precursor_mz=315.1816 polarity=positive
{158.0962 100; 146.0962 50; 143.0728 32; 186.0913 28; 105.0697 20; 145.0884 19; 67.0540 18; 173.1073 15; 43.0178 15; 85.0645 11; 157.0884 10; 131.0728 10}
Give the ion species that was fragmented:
[M+H]+
Candidate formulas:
C17H22N4O2 (+0.2 ppm), C8H24FN8O2P (-0.2 ppm), C12H25F3N4S (-2.8 ppm), C11H28Cl2N6 (-2.9 ppm); 14 CHNOPSFCl formulas within 5 ppm
What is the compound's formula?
C17H22N4O2
Substructure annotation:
amide, benzene ring
Structure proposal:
Cc1cccc(C)c1-n1nnc(C(=O)NCC2CCCO2)c1C
Which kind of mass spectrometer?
Orbitrap ID-X
CE:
NCE 60
